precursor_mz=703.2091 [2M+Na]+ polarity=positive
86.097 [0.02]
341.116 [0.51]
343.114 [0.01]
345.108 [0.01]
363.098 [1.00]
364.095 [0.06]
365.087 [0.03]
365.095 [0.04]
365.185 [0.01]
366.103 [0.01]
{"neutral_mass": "340.1093", "formula": "C15H20N2O5S", "smiles": "CC(=O)Nc1ccc(S(=O)(=O)N2CCCC2CCC(=O)O)cc1", "name": "3-[1-(4-acetamidobenzenesulfonyl)pyrrolidin-2-yl]propanoic acid", "instrument": "Bruker timsTOF Pro 2", "collision_energy": "20 eV", "ccs": "255.6"}
